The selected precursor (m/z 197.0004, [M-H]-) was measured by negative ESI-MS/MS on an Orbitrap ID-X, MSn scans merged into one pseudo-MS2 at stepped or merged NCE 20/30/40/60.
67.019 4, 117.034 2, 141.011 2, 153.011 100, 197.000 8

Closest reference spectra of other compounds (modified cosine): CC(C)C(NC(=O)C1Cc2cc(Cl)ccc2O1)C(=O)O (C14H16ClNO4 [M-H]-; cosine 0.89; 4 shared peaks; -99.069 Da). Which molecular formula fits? C9H7ClO3. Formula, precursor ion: C9H6ClO3-. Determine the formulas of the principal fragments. 153.011 C8H6ClO-. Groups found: carboxylic acid, benzene ring, aryl chloride. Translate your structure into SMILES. O=C(O)C1Cc2cc(Cl)ccc2O1.
